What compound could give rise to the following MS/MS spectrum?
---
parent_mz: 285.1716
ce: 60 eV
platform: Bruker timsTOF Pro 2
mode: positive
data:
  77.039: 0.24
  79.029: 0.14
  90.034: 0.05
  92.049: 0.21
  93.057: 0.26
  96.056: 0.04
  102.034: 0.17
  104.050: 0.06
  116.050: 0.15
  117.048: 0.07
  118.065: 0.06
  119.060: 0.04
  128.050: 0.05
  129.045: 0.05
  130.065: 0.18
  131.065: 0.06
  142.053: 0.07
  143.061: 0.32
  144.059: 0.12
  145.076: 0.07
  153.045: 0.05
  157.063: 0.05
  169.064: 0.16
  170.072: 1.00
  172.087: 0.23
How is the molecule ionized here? [M+H]+. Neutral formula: C16H20N4O. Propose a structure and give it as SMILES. CC(C)C(C)NC(=O)c1cccc(Nc2ncccn2)c1.
